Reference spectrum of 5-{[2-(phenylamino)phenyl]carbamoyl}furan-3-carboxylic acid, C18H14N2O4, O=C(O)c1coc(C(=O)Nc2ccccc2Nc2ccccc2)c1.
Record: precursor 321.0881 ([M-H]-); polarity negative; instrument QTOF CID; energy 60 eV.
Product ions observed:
115.042 / 39, 129.058 / 210, 130.054 / 85, 130.066 / 660, 131.062 / 1000, 132.034 / 315 "C7H4N2O-", 183.093 / 52 "C12H11N2-", 209.068 / 79, 209.082 / 27
CCS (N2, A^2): 178.9
